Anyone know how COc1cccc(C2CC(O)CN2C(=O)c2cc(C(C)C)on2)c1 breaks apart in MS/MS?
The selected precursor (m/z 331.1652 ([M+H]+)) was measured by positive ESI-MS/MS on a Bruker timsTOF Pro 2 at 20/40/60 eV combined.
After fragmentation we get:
77.038 | 2 C6H5+; 91.054 | 2 C7H7+; 115.055 | 9 C9H7+; 116.062 | 14 C9H8+; 127.054 | 22 C10H7+; 129.069 | 6 C10H9+; 138.055 | 52 C7H8NO2+; 144.057 | 68 C10H8O+; 151.087 | 2 C8H11N2O+; 155.082 | 13 C7H11N2O2+; 159.081 | 100 C11H11O+; 167.079 | 3; 179.082 | 5 C9H11N2O2+; 197.092 | 25 C9H13N2O3+; 313.154 | 6 C18H21N2O3+
